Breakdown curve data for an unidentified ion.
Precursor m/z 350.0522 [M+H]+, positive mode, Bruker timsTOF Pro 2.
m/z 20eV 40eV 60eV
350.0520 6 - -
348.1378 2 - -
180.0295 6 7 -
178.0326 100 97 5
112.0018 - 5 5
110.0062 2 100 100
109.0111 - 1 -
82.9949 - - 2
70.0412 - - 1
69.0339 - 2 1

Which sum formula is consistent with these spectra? C16H15NO4S2
Name: 4-[(4-methanesulfonylphenoxy)methyl]-5-methyl-2-(thiophen-2-yl)-1,3-oxazole
Please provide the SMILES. c1cc(S(C)(=O)=O)ccc1OCc1nc(-c2cccs2)oc1C
